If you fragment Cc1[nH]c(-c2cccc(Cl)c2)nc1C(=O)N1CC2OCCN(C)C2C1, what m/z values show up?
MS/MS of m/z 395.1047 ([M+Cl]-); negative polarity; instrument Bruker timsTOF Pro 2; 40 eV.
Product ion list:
large (30-100%) | 249.0904 / 359.1293 [C18H20ClN4O2-]
medium (5-30%) | 191.0385 [C10H8ClN2-] / 284.0619 / 314.0953
small (0-5%) | 190.0326 / 234.0450 / 247.0543 / 284.0745 / 286.0761 [C15H13ClN3O-]
CCS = 278.6
